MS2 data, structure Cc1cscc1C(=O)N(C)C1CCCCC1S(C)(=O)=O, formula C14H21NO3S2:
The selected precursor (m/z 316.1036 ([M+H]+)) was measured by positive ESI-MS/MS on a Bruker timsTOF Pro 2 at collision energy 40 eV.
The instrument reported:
```text
{97.011, 8} C5H5S+
{125.006, 100} C6H5OS+
{127.002, 5}
```
